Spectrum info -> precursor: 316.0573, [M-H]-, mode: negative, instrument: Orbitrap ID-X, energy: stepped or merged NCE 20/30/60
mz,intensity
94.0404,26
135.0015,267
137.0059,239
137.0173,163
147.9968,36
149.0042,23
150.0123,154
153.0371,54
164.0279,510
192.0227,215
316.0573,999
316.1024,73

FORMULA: C15H15N3OS2
SMILES: CSc1ccc(C(O)CNc2ncnc3ccsc23)cc1
